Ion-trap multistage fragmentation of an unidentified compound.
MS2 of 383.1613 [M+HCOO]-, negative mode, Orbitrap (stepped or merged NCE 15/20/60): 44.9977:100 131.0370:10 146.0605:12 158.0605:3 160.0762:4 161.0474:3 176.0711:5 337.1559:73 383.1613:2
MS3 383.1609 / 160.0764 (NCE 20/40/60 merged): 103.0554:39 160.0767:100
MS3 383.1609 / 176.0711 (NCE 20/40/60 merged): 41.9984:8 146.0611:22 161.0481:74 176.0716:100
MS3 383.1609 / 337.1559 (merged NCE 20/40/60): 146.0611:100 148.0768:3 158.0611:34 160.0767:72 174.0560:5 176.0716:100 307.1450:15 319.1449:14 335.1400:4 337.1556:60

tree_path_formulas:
C21H23N2O5-, minus C11H13NO4 gives C10H10NO-
C21H23N2O5-, minus C11H13NO3 gives C10H10NO2-
C21H23N2O5-, minus CH2O2 gives C20H21N2O3-
{"formula": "C20H22N2O3", "smiles": "CNC(=O)c1cccc(CCNC(=O)c2cccc3c2CCOC3)c1"}
